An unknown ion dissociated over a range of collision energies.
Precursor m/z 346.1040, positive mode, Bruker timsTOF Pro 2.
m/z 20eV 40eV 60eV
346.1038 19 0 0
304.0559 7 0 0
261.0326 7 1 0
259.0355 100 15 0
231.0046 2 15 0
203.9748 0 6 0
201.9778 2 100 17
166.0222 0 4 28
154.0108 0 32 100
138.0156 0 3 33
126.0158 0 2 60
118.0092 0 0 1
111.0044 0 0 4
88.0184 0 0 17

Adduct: [M+H]+. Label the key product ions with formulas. 259.0355 C10H9F2N2O2S+, 231.0046 C8H5F2N2O2S+, 201.9778 C7H2F2NO2S+, 138.0156 C7H2F2N+. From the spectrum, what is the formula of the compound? C14H17F2N3O3S. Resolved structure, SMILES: CCN(CC(=O)NC(C)C)S(=O)(=O)c1c(F)cc(C#N)cc1F.
